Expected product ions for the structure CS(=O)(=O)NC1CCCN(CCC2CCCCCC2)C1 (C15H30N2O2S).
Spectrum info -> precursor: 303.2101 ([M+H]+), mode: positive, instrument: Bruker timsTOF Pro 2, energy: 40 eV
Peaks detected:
+++, 30-100%: [83.0855 84.0809 98.0966 208.2069 303.2106]
++, 5-30%: [69.0699 113.1071 179.0854]
Ion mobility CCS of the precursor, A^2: 177.8
